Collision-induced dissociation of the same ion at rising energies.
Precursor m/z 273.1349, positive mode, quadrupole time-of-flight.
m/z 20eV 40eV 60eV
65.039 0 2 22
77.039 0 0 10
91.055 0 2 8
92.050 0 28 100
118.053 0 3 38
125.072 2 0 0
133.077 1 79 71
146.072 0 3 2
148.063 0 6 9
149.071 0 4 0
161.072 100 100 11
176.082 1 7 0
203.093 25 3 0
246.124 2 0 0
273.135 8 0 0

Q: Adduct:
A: [M+H]+
Q: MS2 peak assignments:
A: 203.093 C10H11N4O+, 161.072 C9H9N2O+, 133.077 C8H9N2+, 118.053 C7H6N2+
Q: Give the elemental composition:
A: C14H16N4O2
Q: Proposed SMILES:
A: CC(C)c1nc(Cn2c(=O)n(C)c3ccccc32)no1
